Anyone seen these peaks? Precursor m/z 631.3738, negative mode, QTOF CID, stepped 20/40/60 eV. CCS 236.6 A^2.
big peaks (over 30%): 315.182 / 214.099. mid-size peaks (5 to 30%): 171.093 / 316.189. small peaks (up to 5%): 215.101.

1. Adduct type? [2M-H]-
2. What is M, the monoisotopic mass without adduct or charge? 316.1899
3. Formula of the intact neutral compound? C17H24N4O2
4. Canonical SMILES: CC(C)C(NC(=O)N1CCCC(O)C1)c1nc2ccccc2[nH]1
